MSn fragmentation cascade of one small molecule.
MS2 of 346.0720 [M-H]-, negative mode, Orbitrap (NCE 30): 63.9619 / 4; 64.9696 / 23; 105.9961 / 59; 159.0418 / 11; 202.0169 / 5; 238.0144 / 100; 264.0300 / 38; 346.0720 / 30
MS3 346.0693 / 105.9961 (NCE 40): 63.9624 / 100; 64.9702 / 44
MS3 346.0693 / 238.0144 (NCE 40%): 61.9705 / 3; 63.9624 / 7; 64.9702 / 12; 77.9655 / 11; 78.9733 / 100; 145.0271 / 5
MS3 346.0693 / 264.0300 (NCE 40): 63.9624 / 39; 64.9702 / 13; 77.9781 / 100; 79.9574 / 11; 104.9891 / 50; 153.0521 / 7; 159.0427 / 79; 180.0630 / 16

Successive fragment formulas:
C15H15F3NO3S-, minus C13H11F3O gives C2H4NO2S-
C15H15F3NO3S-, minus C2H7FO2 gives C13H8F2NOS-
- Neutral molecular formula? C15H16F3NO3S
- SMILES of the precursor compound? CC(Cc1ccco1)NS(=O)(=O)Cc1ccc(C(F)(F)F)cc1
